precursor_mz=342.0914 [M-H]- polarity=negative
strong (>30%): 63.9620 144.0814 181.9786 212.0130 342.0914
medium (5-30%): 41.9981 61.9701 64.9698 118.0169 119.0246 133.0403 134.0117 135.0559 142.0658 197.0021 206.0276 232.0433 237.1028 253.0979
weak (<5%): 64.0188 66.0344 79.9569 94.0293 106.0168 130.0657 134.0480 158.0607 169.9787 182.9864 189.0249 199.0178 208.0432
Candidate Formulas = C15H19F2N3S2 (-0.5 ppm), C17H17N3O3S (-1.1 ppm), C17H15ClFN5 (-3.9 ppm), C10H19F5NO4P (+4.3 ppm); 39 CHNOPSFCl formulas within 5 ppm
Formula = C17H17N3O3S
Rdbe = 11
Groups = sulfonamide; benzene ring; pyridine
Smiles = Cc1ccc2c(c1)CCC2NS(=O)(=O)c1cnc2onc(C)c2c1
Instrument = Orbitrap ID-X
Collision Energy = NCE 30%
